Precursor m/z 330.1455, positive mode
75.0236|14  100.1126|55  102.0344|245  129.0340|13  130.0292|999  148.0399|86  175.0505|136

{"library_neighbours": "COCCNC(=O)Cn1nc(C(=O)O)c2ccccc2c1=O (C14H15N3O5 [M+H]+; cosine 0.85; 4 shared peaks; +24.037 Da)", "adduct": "[M+H]+", "candidate_formulas": "C10H19N9O2S (-0.1 ppm), C12H22F3N3O2S (-0.8 ppm), C9H21ClFN7O3 (+1.2 ppm), C17H19N3O4 (+2.0 ppm), C15H21F2N3OS (+2.7 ppm); 46 CHNOPSFCl formulas within 10 ppm", "formula": "C17H19N3O4", "fragments": "175.0505 C9H7N2O2+; 130.0292 C8H4NO+; 100.1126 C6H14N+", "groups": "carboxylic acid, amide, benzene ring", "smiles": "O=c1c2ccccc2c(C(=O)O)nn1CC(=O)N1CCCCCC1", "instrument": "Bruker timsTOF Pro 2", "collision_energy": "60 eV", "ccs": "174.9"}
